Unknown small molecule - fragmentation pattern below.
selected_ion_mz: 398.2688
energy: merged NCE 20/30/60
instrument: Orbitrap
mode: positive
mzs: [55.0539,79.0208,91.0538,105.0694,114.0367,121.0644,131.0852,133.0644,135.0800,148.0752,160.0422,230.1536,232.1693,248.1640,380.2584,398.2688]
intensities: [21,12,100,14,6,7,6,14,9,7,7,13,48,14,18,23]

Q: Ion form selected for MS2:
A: [M+H-H2O]+
Q: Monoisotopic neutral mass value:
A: 415.2723
Q: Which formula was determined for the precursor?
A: C25H36NO3+
Q: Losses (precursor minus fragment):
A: H2O (water) to 380.2584
Q: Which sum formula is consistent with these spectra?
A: C25H37NO4
Q: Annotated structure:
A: OCc1cc(C(O)CNCCCCCCOCCCCc2ccccc2)ccc1O
Q: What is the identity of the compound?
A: salmeterol
